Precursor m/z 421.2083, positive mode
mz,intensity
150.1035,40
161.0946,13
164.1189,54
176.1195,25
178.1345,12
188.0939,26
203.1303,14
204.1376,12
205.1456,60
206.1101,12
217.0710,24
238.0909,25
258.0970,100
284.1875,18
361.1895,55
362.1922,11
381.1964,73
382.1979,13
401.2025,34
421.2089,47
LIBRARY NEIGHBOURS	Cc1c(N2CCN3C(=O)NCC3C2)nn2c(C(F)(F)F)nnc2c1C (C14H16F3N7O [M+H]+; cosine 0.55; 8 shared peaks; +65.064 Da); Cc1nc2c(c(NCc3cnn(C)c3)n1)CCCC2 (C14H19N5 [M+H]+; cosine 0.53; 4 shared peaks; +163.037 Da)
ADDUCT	[M+H]+
NEUTRAL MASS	420.1998
CANDIDATE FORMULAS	C15H35Cl2FN6S (+1.2 ppm), C19H23F3N8 (+3.0 ppm), C15H34ClFN4O4S (+8.8 ppm), C15H28N6O8 (+9.9 ppm); 128 CHNOPSFCl formulas within 10 ppm
FORMULA	C19H23F3N8
FRAGMENTS	381.1964 C19H22FN8+, 361.1895 C19H21N8+, 258.0970 C10H11F3N5+, 205.1456 C11H17N4+, 164.1189 C9H14N3+
GROUPS	piperazine; pyrazole; trifluoromethyl
SMILES	Cc1c(N2CCN(c3cc(C4(C)CC4)n[nH]3)CC2)nn2c(C(F)(F)F)nnc2c1C
INSTRUMENT	Bruker timsTOF Pro 2
COLLISION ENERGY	40 eV
CCS	191.1
